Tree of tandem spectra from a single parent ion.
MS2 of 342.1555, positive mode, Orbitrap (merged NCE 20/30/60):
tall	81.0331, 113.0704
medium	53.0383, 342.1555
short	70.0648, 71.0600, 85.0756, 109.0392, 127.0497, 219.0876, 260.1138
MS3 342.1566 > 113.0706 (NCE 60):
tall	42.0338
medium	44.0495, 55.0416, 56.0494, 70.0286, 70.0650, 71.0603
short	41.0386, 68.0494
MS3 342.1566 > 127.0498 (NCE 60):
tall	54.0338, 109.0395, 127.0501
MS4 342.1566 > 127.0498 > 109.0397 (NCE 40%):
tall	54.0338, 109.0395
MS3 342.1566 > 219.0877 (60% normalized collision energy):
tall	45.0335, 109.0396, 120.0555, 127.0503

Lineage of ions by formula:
C17H20N5O3+ -(C12H11N3O2)-> C5H9N2O+
C17H20N5O3+ -(C7H9NO)-> C10H11N4O2+
1. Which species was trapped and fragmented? [M+H]+
2. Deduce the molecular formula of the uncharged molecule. C17H19N5O3
3. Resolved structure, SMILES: Cn1ccc(-c2cc(C(=O)N3CCN(Cc4ccco4)CC3)no2)n1
